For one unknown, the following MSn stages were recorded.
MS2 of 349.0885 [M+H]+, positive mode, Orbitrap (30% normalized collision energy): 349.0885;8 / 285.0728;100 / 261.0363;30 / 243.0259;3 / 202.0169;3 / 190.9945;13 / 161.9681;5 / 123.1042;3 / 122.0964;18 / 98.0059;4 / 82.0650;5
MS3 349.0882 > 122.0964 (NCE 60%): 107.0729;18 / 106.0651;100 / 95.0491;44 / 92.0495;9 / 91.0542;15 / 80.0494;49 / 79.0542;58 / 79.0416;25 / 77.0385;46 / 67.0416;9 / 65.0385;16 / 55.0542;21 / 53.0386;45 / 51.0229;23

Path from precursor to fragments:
C13H21N2O5S2+ -(C5H9NO5S2)-> C8H12N+
1. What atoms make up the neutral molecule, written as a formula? C13H20N2O5S2
2. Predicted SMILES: Cc1ncc(S(=O)(=O)N2CCC(O)(C(C)(C)C(=O)O)CC2)s1
